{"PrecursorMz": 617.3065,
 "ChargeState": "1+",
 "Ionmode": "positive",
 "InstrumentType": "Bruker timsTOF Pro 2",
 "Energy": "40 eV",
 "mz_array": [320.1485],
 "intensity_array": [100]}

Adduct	[2M+Na]+
Formula	C16H19N5O
Precursor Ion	C32H38N10NaO2+
Fragments	320.1485 C16H19N5NaO+
